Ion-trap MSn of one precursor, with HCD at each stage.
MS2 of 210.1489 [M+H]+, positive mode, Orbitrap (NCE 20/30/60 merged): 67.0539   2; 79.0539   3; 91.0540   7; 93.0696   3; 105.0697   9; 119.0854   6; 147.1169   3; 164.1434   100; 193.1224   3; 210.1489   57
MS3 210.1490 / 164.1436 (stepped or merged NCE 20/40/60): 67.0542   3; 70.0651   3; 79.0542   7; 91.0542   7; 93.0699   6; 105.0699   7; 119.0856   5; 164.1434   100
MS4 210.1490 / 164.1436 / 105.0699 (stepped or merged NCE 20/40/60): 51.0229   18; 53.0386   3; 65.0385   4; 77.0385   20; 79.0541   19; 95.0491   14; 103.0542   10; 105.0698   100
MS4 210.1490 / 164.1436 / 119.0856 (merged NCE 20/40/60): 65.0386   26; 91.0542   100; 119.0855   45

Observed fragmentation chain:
C12H20NO2+, minus CH2O2 gives C11H18N+, minus C3H9N gives C8H9+
C12H20NO2+, minus CH2O2 gives C11H18N+, minus C2H7N gives C9H11+
Chemical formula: C12H19NO2. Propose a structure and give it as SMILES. C12(C(N)C(=O)O)CC3CC(CC(C3)C1)C2.
